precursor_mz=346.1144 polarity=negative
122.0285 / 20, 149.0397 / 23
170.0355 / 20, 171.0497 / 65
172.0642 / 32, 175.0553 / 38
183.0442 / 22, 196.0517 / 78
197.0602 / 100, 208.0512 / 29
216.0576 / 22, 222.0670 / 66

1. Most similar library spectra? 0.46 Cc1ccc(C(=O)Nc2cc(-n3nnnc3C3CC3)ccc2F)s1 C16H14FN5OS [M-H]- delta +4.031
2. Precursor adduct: [M-H]-
3. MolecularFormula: C16H18FN5OS
4. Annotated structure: c1(-n2nnnc2C2CC2)ccc(F)c(NC(=O)C2(SC)CCC2)c1
5. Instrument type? Bruker timsTOF Pro 2
6. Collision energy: 60 eV
7. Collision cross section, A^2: 180.7
